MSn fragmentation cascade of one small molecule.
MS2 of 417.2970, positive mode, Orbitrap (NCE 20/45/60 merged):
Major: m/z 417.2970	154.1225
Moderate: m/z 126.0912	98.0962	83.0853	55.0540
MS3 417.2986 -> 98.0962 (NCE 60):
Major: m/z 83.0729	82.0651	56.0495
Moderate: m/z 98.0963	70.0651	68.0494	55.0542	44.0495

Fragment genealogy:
C22H37N6O2+ -(C16H25N5O2)-> C6H12N+
Which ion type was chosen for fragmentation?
[M+H]+
Anyone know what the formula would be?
C22H36N6O2
What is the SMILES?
NC(=O)C1CCN(c2nnc(C3CCCC3)n2CCC(=O)N2CCCCCC2)CC1
